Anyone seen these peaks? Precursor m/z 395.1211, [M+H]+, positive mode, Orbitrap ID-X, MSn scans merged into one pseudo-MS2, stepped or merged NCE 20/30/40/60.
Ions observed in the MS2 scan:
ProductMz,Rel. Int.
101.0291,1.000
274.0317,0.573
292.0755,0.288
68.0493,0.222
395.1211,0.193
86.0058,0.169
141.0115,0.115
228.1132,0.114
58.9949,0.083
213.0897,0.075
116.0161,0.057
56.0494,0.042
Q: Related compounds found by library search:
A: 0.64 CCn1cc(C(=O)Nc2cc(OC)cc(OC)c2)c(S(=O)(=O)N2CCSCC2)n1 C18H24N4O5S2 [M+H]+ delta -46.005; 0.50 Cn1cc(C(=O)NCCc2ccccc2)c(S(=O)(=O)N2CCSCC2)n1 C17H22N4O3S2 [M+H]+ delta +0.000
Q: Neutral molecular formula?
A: C17H22N4O3S2
Q: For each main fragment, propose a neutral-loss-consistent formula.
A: 292.0755 C13H14N3O3S+, 274.0317 C9H12N3O3S2+, 101.0291 C4H7NS+
Q: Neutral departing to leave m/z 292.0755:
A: C4H9NS
Q: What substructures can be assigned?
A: amide, sulfonamide, thioether, benzene ring, pyrazole
Q: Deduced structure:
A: Cc1cc(C)cc(NC(=O)c2cn(C)nc2S(=O)(=O)N2CCSCC2)c1
Q: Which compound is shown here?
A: N-(3,5-DIMETHYLPHENYL)-1-METHYL-3-(THIOMORPHOLINE-4-SULFONYL)-1H-PYRAZOLE-4-CARBOXAMIDE
